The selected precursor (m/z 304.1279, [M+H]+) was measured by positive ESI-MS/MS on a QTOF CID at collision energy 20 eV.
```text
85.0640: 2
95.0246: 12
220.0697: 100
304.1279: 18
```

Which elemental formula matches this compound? C13H16F3N3O2. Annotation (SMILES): O=C(c1ccnn1C1CCOCC1)N1CCC1C(F)(F)F. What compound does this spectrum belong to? 1-(oxan-4-yl)-5-[2-(trifluoromethyl)azetidine-1-carbonyl]-1H-pyrazole.
